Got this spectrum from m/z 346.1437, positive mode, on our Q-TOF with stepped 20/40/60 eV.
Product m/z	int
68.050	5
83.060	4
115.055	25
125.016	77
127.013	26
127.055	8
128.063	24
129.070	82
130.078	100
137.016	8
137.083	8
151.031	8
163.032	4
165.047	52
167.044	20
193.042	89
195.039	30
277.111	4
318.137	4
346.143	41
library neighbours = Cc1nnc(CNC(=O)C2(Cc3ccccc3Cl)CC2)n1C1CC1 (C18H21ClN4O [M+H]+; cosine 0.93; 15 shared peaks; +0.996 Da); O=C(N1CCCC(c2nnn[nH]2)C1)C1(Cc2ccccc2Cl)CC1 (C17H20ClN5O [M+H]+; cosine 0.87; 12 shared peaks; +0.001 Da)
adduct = [M+H]+
neutral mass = 345.1356
formula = C17H20ClN5O
fragments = 193.042 C11H10ClO+; 165.047 C10H10Cl+; 130.078 C10H10+; 129.070 C10H9+; 125.016 C7H6Cl+
diagnostic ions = 125.016 = chlorobenzyl
groups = amide, primary amine, benzene ring, pyrrolidine, aryl chloride
smiles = NC1CN(C(=O)C2(Cc3ccccc3Cl)CC2)CC1n1ccnn1
